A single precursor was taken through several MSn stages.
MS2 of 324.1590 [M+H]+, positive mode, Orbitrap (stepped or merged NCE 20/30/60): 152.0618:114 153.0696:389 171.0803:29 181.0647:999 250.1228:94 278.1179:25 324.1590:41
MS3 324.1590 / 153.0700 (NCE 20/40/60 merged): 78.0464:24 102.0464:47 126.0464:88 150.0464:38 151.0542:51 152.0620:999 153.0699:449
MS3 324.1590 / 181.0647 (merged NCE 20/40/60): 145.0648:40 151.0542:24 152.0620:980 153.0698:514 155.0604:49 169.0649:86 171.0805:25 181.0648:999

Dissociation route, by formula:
C20H22NO3+, minus C8H13NO3 gives C12H9+
C20H22NO3+, minus C7H13NO2 gives C13H9O+
{"formula": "C20H21NO3", "smiles": "CCOC(=O)C1CCCN1C(=O)c1ccc(-c2ccccc2)cc1", "name": "ethyl 1-([1,1'-biphenyl]-4-ylcarbonyl)-2-pyrrolidinecarboxylate"}
